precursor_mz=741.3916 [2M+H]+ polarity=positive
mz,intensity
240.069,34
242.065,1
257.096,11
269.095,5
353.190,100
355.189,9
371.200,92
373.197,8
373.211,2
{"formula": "C18H30N2O4S", "fragments": "269.095 C12H17N2O3S+; 240.069 C11H14NO3S+", "smiles": "O=S(=O)(c1cc(C(=O)NCC(C)(CC)C(C)O)cc(C)c1C)N(C)C", "instrument": "Bruker timsTOF Pro 2", "collision_energy": "40 eV", "ccs": "268.6"}
